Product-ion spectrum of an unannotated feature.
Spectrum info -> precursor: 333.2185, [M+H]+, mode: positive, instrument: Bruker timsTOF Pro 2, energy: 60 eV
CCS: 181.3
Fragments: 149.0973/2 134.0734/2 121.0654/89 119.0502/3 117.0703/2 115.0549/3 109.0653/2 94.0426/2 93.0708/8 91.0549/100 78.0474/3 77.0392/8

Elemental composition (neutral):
C19H28N2O3
Annotated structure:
CCC(NC(=O)NC1C2CCOC2C1(C)C)c1ccccc1OC
